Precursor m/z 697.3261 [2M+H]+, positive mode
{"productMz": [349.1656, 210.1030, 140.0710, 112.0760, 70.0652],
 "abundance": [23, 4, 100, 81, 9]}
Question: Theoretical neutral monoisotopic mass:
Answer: 348.1586
Question: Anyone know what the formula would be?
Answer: C20H20N4O2
Question: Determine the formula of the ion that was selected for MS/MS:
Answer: C40H41N8O4+
Question: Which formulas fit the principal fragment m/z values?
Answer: 349.1656 C20H21N4O2+; 210.1030 C13H12N3+; 140.0710 C7H10NO2+; 112.0760 C6H10NO+; 70.0652 C4H8N+
Question: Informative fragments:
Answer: 70.0652 = pyrrolinium (proline/pyrrolidine immonium)
Question: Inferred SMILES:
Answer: CC(=O)N1CCCC1C(=O)Nc1ccc(-n2ncc3ccccc32)cc1
Question: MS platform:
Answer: Bruker timsTOF Pro 2
Question: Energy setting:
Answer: 40 eV
Question: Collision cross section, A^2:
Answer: 268.8
